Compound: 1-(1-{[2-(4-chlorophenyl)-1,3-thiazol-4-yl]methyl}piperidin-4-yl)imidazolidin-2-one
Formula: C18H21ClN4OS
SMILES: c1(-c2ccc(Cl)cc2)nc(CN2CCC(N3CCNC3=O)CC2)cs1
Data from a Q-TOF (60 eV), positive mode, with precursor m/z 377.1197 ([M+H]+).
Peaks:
large (>30%) at m/z 138.0107, 207.9993 [C10H7ClNS+].
medium (5-30%) at m/z 70.9951, 82.0655 [C5H8N+], 125.0707 [C6H9N2O+], 139.0870 [C7H11N2O+], 180.9881.
small (<5%) at m/z 110.9996 [C6H4Cl+], 173.0296 [C10H7NS+].
